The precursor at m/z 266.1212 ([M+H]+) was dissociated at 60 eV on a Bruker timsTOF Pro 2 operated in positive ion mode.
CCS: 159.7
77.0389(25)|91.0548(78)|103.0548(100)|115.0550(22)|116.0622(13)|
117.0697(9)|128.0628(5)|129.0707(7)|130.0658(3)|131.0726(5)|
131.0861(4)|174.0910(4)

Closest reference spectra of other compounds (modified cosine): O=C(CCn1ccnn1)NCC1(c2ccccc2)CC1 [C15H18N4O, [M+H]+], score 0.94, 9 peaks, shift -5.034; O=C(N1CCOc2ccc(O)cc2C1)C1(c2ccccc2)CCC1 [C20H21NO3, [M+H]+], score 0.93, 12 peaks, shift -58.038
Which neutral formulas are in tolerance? C12H13F2N5 (+0.1 ppm), C14H19NO2S (+1.0 ppm), C9H14F3N5O (-4.2 ppm), C10H19NO7 (-8.4 ppm); 12 CHNOPSFCl formulas within 10 ppm
Based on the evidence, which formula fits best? C14H19NO2S
Proposed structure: CS(=O)CCNC(=O)C1(c2ccccc2)CCC1
Name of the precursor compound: N-(2-methanesulfinylethyl)-1-phenylcyclobutane-1-carboxamide
